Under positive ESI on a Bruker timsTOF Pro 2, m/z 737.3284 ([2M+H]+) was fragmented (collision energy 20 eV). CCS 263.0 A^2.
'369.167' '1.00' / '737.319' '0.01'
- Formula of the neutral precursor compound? C18H20N6O3
